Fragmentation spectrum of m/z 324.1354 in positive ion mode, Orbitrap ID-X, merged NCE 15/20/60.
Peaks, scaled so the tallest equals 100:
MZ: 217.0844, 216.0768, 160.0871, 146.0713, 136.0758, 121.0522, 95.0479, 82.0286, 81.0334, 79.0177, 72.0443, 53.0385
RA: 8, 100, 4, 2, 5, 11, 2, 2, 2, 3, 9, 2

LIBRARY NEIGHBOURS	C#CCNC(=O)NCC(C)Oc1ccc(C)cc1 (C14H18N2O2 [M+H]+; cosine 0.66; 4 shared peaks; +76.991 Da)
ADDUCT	[M+H]+
FORMULA	C18H17N3O3
SMILES	c1cc(-c2nc(C#N)c(N(C)C)o2)oc1COc1ccccc1C
